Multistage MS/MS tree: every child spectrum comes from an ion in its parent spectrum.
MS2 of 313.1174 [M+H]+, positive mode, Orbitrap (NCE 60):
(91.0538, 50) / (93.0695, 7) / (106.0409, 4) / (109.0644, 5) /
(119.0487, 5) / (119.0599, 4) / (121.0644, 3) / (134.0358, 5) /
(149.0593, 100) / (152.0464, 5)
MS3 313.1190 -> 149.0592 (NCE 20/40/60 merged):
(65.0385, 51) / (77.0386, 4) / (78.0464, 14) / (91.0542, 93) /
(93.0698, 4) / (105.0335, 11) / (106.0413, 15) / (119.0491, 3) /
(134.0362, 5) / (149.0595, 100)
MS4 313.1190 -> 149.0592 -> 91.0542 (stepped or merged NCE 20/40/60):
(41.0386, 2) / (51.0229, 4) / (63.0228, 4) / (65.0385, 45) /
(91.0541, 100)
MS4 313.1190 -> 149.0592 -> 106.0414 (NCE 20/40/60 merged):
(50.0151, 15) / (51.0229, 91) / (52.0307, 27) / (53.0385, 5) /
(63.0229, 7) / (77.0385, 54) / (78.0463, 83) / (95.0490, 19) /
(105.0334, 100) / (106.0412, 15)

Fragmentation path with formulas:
C17H17N2O4+ -(C8H8N2O2)-> C9H9O2+ -(C2H2O2)-> C7H7+
C17H17N2O4+ -(C8H8N2O2)-> C9H9O2+ -(C2H3O)-> C7H6O+
FORMULA	C17H16N2O4
SMILES	COc1c(C)cccc1C(=O)Nc1ccc2c(c1)NC(=O)CO2
NAME	2-methoxy-3-methyl-N-(3-oxo-3,4-dihydro-2H-1,4-benzoxazin-6-yl)benzamide
